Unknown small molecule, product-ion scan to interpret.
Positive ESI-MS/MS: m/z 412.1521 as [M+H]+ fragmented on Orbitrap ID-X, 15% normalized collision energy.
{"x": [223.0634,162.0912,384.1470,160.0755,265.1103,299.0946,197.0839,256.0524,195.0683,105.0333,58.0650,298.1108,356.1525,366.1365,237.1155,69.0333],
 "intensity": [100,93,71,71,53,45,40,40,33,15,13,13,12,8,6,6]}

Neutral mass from [M+H]+: 412.1521 - 1.0073 = 411.1448 Da.
For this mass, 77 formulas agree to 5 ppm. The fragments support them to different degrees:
C11H22FN9O5S -0.1 ppm, 79%
C16H22ClF4N5O -0.2 ppm, 79%
C12H26N7O5PS -1.3 ppm, 98%
C19H18FN7O3 -1.7 ppm, 86%
C21H22ClN5O2 -3.4 ppm, 100%
C21H22ClN5O2 was retained as the molecular formula: -3.4 ppm, RDBE 13, best fragment agreement.
Fragment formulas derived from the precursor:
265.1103 C14H18ClN2O+, loss of C7H5N3O
237.1155 C13H18ClN2+, loss of C8H5N3O2
223.0634 C11H12ClN2O+, loss of C10H11N3O
197.0839 C10H14ClN2+, loss of C11H9N3O2
195.0683 C10H12ClN2+, loss of C11H11N3O2
69.0333 C4H5O+, loss of C17H18ClN5O
58.0650 C3H8N+, loss of C18H15ClN4O2
Formula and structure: C21H22ClN5O2; CCC(C(=O)N1CCN(c2cccc(Cl)c2)CC1)n1nnc2ccccc2c1=O
